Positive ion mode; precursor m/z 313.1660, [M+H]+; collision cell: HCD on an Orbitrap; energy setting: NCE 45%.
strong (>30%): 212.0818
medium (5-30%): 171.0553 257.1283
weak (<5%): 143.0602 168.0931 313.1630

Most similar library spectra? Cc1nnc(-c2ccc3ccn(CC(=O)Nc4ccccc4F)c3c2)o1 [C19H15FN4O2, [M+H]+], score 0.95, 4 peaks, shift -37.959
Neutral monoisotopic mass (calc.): 312.1586
Formulas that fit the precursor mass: C17H20N4O2 (+0.3 ppm), C10H20N10S (-1.9 ppm), C12H23F3N4S (-2.7 ppm), C12H21ClN8 (+3.1 ppm), C16H24O6 (+4.6 ppm); 16 CHNOPSFCl formulas within 5 ppm
Molecular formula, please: C17H20N4O2
What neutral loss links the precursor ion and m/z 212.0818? C5H11NO
Suggested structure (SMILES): CCN(CC)C(=O)Cn1ccc2ccc(-c3nnc(C)o3)cc21
